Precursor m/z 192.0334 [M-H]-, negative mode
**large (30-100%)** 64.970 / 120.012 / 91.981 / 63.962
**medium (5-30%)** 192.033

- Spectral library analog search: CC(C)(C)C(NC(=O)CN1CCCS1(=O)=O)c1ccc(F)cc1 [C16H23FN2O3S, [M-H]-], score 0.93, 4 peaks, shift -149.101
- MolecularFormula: C6H11NO4S
- Which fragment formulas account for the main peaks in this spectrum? 120.012 C3H6NO2S-, 91.981 CH2NO2S-, 64.970 HO2S-, 63.962 O2S-
- Which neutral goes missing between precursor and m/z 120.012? C3H4O2
- In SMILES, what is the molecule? O=C(O)CCN1CCCS1(=O)=O
- MS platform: Orbitrap ID-X, MSn scans merged into one pseudo-MS2
- Collision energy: NCE 20/30/40/60 merged
